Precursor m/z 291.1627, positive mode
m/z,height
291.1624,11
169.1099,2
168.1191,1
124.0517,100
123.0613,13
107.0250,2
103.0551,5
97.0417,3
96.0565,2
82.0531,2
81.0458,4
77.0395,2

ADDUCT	[M+H]+
CANDIDATE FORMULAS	C15H19FN4O (+3.9 ppm), C16H28Cl2 (-4.8 ppm), C14H23FO5 (+8.5 ppm); 16 CHNOPSFCl formulas within 10 ppm
FORMULA	C15H19FN4O
RDBE	8
SMILES	CCN(C(=O)Nc1cnn(C)c1)C(C)c1ccc(F)cc1
NAME	1-ethyl-1-[1-(4-fluorophenyl)ethyl]-3-(1-methyl-1H-pyrazol-4-yl)urea
INSTRUMENT	Bruker timsTOF Pro 2
COLLISION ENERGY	stepped 20/40/60 eV
CCS	171.7
